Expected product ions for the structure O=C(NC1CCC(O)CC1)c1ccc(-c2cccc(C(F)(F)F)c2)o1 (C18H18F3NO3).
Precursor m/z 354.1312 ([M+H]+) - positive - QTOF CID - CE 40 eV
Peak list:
79.0547 (4%) [C6H7+]  81.0702 (11%) [C6H9+]  165.0514 (3%) [C10H7F2+]  183.0423 (17%) [C10H6F3+]  185.0575 (5%) [C10H8F3+]  193.0461 (4%) [C11H7F2O+]  213.0524 (7%) [C11H8F3O+]  239.0318 (100%) [C12H6F3O2+]  256.0585 (34%) [C12H9F3NO2+]
